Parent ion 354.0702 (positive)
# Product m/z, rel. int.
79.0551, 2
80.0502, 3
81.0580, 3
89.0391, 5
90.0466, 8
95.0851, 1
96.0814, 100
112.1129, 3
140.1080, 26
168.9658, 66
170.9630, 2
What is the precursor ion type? [M+H]+
neutral_monoisotopic_mass: 353.0627
Empirical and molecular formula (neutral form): C16H20BrNO3
Deduce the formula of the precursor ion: C16H21BrNO3+
Name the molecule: 3-{1-[2-(3-bromophenyl)acetyl]piperidin-3-yl}propanoic acid
Molecular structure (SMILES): O=C(O)CCC1CCCN(C(=O)Cc2cccc(Br)c2)C1
Which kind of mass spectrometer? Bruker timsTOF Pro 2
Which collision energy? 60 eV
Collision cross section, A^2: 169.9
